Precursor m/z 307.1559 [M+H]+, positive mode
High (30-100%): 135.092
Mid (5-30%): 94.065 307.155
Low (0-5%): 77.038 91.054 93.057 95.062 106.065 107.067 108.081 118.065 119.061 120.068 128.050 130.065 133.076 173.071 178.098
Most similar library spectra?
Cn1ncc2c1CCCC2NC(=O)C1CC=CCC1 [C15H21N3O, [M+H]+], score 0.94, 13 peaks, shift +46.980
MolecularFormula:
C18H18N4O
Candidate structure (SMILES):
Cn1ncc2c1CCCC2NC(=O)c1ccc2ccccc2n1
Which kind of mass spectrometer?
Bruker timsTOF Pro 2
CE:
20/40/60 eV combined
CCS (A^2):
179.2
